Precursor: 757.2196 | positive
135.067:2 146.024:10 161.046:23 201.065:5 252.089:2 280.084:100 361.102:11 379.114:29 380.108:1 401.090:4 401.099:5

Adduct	[2M+H]+
Neutral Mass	378.1052
Formula	C16H13F3N6O2
Fragments	161.046 C7H5N4O+; 146.024 C8H4NO2+
Name	7-methyl-N-{3-[(2,2,2-trifluoroethyl)carbamoyl]phenyl}-[1,2,4]triazolo[1,5-a]pyrimidine-2-carboxamide
Smiles	Cc1ccnc2nc(C(=O)Nc3cccc(C(=O)NCC(F)(F)F)c3)nn12
Instrument	Bruker timsTOF Pro 2
Collision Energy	60 eV
Ccs	263.4
